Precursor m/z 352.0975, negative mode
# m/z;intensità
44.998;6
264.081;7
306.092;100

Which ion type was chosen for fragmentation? [M+HCOO]-
Uncharged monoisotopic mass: 307.0991
Which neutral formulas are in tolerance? C14H17N3O3S (+0.8 ppm), C12H19F2N3S2 (+1.5 ppm), C9H20F3N3OS2 (-2.3 ppm); 24 CHNOPSFCl formulas within 5 ppm
Elemental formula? C14H17N3O3S
Candidate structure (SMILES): COC(=O)c1cnc(NCCCNC(C)=O)c2ccsc12
MS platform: Orbitrap ID-X
Which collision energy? NCE 20%
